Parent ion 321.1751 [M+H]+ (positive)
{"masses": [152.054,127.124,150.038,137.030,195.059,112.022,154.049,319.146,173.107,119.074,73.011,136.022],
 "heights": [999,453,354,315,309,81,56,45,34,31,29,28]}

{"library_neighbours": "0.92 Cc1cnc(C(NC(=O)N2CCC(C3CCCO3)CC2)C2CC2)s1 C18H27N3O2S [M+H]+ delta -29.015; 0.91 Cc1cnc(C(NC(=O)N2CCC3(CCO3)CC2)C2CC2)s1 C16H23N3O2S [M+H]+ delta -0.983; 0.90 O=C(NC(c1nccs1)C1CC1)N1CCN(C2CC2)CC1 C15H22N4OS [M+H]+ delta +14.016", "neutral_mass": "320.1671", "candidate_formulas": "C16H24N4OS (+2.3 ppm), C18H25ClN2O (+7.1 ppm), C13H20N8O2 (-9.7 ppm); 27 CHNOPSFCl formulas within 10 ppm", "formula": "C16H24N4OS", "precursor_ion": "C16H25N4OS+", "fragments": "195.059 C9H11N2OS+; 152.054 C8H10NS+; 150.038 C8H8NS+; 137.030 C7H7NS+; 127.124 C7H15N2+", "rdbe": "7", "groups": "tertiary amine; urea; piperazine; thiazole", "smiles": "Cc1cnc(C(NC(=O)N2CCN(C3CC3)CC2)C2CC2)s1", "instrument": "Bruker timsTOF Pro 2", "collision_energy": "stepped 20/40/60 eV", "ccs": "181.3"}
